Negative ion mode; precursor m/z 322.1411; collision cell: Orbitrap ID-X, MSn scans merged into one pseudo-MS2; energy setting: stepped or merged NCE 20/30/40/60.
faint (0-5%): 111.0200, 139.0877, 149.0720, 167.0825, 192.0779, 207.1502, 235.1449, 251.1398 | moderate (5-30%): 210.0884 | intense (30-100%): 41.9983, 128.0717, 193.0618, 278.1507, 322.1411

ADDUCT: [M-H]-
DIAGNOSTIC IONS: 41.9983 = cyanate
FORMULA: C15H21N3O5
GROUPS: carboxylic acid; amide; imide; urea; pyrrolidine
SMILES: O=C(C1CCC2(CC1)NC(=O)NC2=O)N1CCC(C)(C(=O)O)C1
